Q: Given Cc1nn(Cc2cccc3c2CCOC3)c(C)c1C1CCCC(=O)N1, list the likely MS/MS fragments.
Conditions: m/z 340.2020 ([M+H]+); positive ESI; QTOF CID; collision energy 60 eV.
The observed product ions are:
m/z: 91.055 115.055 117.071 119.084 147.081
Int.: 54 96 100 3 2
ion: [C7H7+] [C9H7+] [C9H9+] [C9H11+] [C10H11O+]
